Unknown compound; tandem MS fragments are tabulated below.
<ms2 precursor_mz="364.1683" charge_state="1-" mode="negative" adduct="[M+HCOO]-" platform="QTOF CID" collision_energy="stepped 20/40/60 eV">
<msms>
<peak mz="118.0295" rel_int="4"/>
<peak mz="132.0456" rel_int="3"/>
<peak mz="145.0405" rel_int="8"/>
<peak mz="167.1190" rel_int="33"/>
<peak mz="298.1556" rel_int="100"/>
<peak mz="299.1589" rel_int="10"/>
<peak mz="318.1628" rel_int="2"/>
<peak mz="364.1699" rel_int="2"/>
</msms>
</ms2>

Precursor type [M+HCOO]-; M(neutral) = 364.1683 - 44.9982 = 319.1701 Da.
Formula: C17H22FN3O2, +1.5 ppm, RDBE 8 (one of 22 candidates at 10 ppm).
Interpretation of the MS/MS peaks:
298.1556 C17H20N3O2-, loss of CH3FO2
167.1190 C9H15N2O-, loss of C9H8FNO3
145.0405 C8H5N2O-, loss of C10H18FNO3
Assigned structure N#Cc1ccc(F)c(CNC(=O)NCCCC2CCCCO2)c1; molecular formula C17H22FN3O2.
